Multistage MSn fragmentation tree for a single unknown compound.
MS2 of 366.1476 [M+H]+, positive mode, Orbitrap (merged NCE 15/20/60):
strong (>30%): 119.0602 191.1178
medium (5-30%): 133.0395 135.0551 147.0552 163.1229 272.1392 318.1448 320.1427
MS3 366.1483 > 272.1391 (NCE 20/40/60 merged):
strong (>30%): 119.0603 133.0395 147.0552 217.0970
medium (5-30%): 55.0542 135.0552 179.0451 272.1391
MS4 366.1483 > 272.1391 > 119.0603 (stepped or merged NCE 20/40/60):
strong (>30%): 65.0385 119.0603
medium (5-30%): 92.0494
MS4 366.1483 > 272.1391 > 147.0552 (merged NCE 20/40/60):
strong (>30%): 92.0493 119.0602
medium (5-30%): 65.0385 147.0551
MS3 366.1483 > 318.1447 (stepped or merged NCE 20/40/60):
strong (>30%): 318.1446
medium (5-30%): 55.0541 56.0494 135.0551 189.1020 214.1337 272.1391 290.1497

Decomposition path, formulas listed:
C17H24N3O4S+ -(C2H6O2S)-> C15H18N3O2+ -(C8H11NO2)-> C7H7N2+
C17H24N3O4S+ -(C2H6O2S)-> C15H18N3O2+ -(C7H11NO)-> C8H7N2O+
C17H24N3O4S+ -(CH4S)-> C16H20N3O4+
Empirical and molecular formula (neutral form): C17H23N3O4S. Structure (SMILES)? CSCCC(NC(=O)N1c2ccccc2NC(=O)C1C(C)C)C(=O)O.
